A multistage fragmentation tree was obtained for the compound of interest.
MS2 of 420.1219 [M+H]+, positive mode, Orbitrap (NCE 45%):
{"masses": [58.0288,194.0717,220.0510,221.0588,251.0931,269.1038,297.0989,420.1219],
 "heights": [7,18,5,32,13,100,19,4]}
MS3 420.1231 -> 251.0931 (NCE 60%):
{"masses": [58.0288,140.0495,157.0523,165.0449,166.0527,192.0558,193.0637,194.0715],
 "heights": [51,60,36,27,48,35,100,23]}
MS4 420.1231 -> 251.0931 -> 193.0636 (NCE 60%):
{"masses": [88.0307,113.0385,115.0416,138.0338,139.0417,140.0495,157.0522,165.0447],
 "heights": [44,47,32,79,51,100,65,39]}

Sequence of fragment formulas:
C22H19ClN5O2+ -(C8H8ClNO)-> C14H11N4O+ -(C2H4NO)-> C12H7N3+
Question: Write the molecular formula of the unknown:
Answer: C22H18ClN5O2
Question: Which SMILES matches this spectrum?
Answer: CNC(=O)c1ccc(-c2cnc3cnc(C(=O)N(C)c4ccc(Cl)cc4)cn23)cc1
